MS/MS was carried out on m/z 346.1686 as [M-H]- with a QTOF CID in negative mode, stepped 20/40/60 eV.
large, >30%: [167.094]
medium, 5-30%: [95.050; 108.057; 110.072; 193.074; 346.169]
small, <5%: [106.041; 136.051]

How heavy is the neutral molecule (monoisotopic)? 347.1758. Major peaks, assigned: 193.074 C8H9N4O2-, 167.094 C7H11N4O-, 108.057 C5H6N3-. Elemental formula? C17H22FN5O2. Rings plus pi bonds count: 9. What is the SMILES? CNC(=O)Cn1nc(NC(=O)NC(C)c2ccc(F)cc2C)cc1C.
